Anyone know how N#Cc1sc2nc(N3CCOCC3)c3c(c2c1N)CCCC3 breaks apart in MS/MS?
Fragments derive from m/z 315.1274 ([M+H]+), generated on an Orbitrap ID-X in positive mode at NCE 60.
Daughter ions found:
• (115.0538 18)
• (116.0617 19)
• (168.0571 19)
• (241.0543 44)
• (242.0620 24)
• (243.0697 55)
• (269.0857 50)
• (271.1013 100)
